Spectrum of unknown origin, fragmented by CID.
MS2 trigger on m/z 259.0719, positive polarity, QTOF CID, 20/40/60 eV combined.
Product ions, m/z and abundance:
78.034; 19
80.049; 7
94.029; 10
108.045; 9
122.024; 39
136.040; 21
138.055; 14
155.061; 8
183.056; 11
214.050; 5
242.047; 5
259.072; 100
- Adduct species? [M+H]+
- MolecularFormula: C13H10N2O4
- Structure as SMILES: c1(NC(=O)c2ccc(=O)[nH]c2)ccc2c(c1)OCO2
